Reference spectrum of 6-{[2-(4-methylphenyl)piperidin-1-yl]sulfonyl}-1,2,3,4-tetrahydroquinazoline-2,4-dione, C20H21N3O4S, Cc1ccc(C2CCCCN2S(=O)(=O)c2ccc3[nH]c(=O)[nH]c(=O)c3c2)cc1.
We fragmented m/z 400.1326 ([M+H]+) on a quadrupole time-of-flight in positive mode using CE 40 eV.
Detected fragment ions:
Strong, above 30% of base peak: 159.1172 [C12H15+] / 161.0350 [C8H5N2O2+] / 105.0705 [C8H9+] / 224.9968 [C8H5N2O4S+] / 177.0296 | Medium, 5-30%: 131.0860 [C10H11+] / 143.0862 [C11H11+] / 144.0932 [C11H12+] / 134.0240 / 106.0290 / 157.1013 [C12H13+] / 176.1435 [C12H18N+]
